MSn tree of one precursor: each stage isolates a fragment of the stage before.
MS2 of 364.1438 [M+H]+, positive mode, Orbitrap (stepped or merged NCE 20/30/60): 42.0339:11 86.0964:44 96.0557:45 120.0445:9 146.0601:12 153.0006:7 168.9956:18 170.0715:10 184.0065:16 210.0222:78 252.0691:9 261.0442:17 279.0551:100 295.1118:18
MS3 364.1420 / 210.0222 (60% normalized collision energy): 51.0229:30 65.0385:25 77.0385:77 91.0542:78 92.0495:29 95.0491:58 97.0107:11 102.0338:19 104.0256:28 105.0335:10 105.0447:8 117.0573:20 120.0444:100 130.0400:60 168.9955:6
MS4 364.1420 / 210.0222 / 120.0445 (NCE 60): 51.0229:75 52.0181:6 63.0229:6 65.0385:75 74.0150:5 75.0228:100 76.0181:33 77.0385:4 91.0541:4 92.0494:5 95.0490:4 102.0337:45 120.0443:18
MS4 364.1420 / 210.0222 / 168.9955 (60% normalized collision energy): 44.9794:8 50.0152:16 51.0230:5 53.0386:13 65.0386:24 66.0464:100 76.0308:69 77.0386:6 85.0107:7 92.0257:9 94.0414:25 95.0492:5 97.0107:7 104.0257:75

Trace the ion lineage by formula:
C16H22N5O3S+, minus C7H14N4 gives C9H8NO3S+, minus C2H2O2S gives C7H6NO+
C16H22N5O3S+, minus C7H14N4 gives C9H8NO3S+, minus C2H3N gives C7H5O3S+
{"formula": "C16H21N5O3S", "smiles": "O=C(NCCn1cncn1)c1ccccc1S(=O)(=O)N1CCCCC1"}
